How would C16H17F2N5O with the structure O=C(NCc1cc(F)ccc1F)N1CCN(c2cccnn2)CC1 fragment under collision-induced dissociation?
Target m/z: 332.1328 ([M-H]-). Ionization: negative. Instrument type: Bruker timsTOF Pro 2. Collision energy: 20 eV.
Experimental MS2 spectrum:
strong (>30%): 163.099 [C8H11N4-]
medium (5-30%): 94.041 [C4H4N3-] 168.027 [C8H4F2NO-] 332.132 [C16H16F2N5O-]
weak (<5%): 178.106
Ion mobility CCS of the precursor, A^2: 181.5
